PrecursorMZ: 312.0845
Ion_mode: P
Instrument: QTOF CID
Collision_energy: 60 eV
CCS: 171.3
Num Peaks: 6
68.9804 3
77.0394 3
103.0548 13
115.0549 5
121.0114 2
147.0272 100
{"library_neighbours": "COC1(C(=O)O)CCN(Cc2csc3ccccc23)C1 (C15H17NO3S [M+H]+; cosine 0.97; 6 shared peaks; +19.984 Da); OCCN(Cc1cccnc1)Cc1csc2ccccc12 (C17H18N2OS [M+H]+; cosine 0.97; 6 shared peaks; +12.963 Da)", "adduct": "[M+H]+", "neutral_mass": "311.0762", "formula": "C13H17N3O2S2", "precursor_ion": "C13H18N3O2S2+", "diagnostic_ions": "77.0394 = phenyl", "smiles": "NS(=O)(=O)N1CCN(Cc2cc3ccccc3s2)CC1"}
